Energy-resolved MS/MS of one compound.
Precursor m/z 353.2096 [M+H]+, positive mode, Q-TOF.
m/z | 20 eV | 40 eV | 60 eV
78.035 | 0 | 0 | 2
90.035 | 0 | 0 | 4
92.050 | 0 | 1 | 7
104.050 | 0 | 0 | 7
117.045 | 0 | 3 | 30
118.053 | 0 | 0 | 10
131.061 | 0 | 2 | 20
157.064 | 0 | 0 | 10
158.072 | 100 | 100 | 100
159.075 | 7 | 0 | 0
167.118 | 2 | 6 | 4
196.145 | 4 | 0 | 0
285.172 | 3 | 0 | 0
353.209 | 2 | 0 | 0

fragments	158.072 C9H8N3+, 131.061 C8H7N2+, 117.045 C7H5N2+
formula	C19H24N6O
smiles	Cn1nccc1C1OCCCC1CNC(c1ccccn1)c1ncc[nH]1
